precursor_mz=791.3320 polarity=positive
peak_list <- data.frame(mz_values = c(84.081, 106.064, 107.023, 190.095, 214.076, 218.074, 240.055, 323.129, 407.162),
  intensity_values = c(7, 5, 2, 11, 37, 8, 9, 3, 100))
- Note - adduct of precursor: [2M+Na]+
- Molecular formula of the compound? C19H21FN6O2
- Anyone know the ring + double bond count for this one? 12
- What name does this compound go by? 3-[1-(3-fluorophenyl)-5-methyl-1H-pyrazol-3-yl]-1-[1-(5-methyl-1,2,4-oxadiazol-3-yl)cyclopentyl]urea
- Canonical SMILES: Cc1nc(C2(NC(=O)Nc3cc(C)n(-c4cccc(F)c4)n3)CCCC2)no1
- Which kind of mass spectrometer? Bruker timsTOF Pro 2
- CE: 60 eV
- CCS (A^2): 285.3
